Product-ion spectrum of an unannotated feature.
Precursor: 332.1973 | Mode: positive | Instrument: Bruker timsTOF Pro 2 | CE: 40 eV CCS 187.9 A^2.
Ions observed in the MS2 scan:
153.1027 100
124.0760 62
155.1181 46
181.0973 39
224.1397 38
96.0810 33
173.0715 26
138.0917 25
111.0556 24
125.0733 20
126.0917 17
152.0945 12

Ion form [M+H]+; neutral M computed as 332.1973 - 1.0073 = 331.1900.
Of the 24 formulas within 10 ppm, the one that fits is C18H25N3O3 (+1.3 ppm, RDBE 8).
Fragment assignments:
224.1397 C11H18N3O2+, loss of C7H8O
181.0973 C9H13N2O2+, loss of C9H13NO
173.0715 C10H9N2O+, loss of C8H17NO2
155.1181 C8H15N2O+, loss of C10H11NO2
153.1027 C8H13N2O+, loss of C10H13NO2
138.0917 C8H12NO+, loss of C10H14N2O2
124.0760 C7H10NO+, loss of C11H16N2O2
111.0556 C5H7N2O+, loss of C13H19NO2
96.0810 C6H10N+, loss of C12H16N2O3
Portions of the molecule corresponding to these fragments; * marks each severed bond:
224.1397 *CCNC(=O)N1CCCC2C(=O)N(C)CC21
181.0973 *C(=O)N1CCCC2C(=O)N(C)CC21
155.1181 *N1CCCC2C(=O)N(C)CC21
153.1027 *N1CCCC2C(=O)N(C)CC21
Name: (4aR,7aS)-6-methyl-N-[2-(3-methylphenoxy)ethyl]-5-oxo-octahydro-1H-pyrrolo[3,4-b]pyridine-1-carboxamide; Formula: C18H25N3O3; SMILES: Cc1cccc(OCCNC(=O)N2CCCC3C(=O)N(C)CC32)c1
